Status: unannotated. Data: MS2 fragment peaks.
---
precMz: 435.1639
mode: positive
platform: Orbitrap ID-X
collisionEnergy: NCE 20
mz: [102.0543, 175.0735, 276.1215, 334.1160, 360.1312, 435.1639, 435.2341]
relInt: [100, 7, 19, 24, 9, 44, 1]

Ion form [M+H]+; neutral M computed as 435.1639 - 1.0073 = 434.1566.
Mass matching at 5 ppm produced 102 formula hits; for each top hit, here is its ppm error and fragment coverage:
C16H27N4O8P -0.1 ppm, 100%
C21H21F3N4O3 +0.1 ppm, 100%
C19H18N10O3 +0.7 ppm, 100%
Fragments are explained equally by C21H21F3N4O3 and C19H18N10O3; identified formula C21H21F3N4O3 (+0.1 ppm, RDBE 12).
Taking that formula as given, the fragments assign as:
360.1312 C19H17F3N3O+, loss of C2H5NO2
334.1160 C17H15F3N3O+, loss of C4H7NO2
102.0543 C4H8NO2+, loss of C17H14F3N3O
Observed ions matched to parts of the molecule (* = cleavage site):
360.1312 *CCn1c(=O)c(C)nc2ccc(NCc3cccc(C(F)(F)F)c3)cc21
334.1160 *n1c(=O)c(C)nc2ccc(NCc3cccc(C(F)(F)F)c3)cc21
102.0543 *CCNC(=O)CO
Compound: Cc1nc2ccc(NCc3cccc(C(F)(F)F)c3)cc2n(CCNC(=O)CO)c1=O; Formula: C21H21F3N4O3
